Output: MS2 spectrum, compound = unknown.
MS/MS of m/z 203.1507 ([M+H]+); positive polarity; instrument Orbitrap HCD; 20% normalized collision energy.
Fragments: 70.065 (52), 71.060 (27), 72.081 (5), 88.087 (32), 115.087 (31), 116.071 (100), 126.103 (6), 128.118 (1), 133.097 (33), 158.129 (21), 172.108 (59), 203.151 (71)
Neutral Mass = 202.1430
Precursor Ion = C8H19N4O2+
Fragments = 172.108 C7H14N3O2+; 133.097 C5H13N2O2+; 116.071 C5H10NO2+; 88.087 C3H10N3+; 70.065 C4H8N+
Neutral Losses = CH5N (methylamine) to 172.108
Formula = C8H18N4O2
Rdbe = 2
Class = Organic acids and derivatives > Carboxylic acids and derivatives > Amino acids, peptides, and analogues
Groups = carboxylic acid; primary amine; guanidine
Name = Symmetric dimethylarginine
Smiles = CN=C(NC)NCCCC(N)C(=O)O
